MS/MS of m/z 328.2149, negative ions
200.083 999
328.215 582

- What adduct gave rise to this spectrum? [M-H]-
- What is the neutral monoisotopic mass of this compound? 329.2216
- Formula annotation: C18H27N5O
- Identify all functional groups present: tertiary amine, urea, benzene ring, pyrrolidine, imidazole
- Annotation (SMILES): CN(C)CC1CCN(C(=O)NCCCc2nc3ccccc3[nH]2)C1
- What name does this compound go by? N-[3-(1H-1,3-benzodiazol-2-yl)propyl]-3-[(dimethylamino)methyl]pyrrolidine-1-carboxamide
- Instrument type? Bruker timsTOF Pro 2
- CE: 20 eV
- Collision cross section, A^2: 182.0
